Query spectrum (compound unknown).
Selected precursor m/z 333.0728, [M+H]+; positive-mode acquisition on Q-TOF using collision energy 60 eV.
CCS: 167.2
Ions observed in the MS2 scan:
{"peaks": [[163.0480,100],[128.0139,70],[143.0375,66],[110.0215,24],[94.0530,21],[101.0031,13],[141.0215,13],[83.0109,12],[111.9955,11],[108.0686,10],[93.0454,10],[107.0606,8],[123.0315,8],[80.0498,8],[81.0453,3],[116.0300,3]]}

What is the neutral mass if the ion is [M+H]+? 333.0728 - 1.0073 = 332.0655 Da.
98 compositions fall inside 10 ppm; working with C13H12ClF3N4O (+1.1 ppm; RDBE 8).
Interpretation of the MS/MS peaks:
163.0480 C6H6F3N2+, loss of C7H7ClN2O
143.0375 C6H8ClN2+, loss of C7H5F3N2O
141.0215 C6H6ClN2+, loss of C7H7F3N2O
128.0139 C8H2NO+, loss of C5H11ClF3N3
108.0686 C6H8N2+, loss of C7H5ClF3N2O
107.0606 C6H7N2+, loss of C7H6ClF3N2O
94.0530 C5H6N2+, loss of C8H7ClF3N2O
83.0109 C2H2F3+, loss of C11H11ClN4O
80.0498 C5H6N+, loss of C8H7ClF3N3O
Structural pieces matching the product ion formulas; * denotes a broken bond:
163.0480 *Cc1ccn(CC(F)(F)F)n1
143.0375 *N(C)c1ccc(Cl)cn1
141.0215 *N(C)c1ccc(Cl)cn1
108.0686 *c1ccc(N(*)C)nc1
The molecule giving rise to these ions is CN(C(=O)Cc1ccn(CC(F)(F)F)n1)c1ccc(Cl)cn1 (C13H12ClF3N4O).
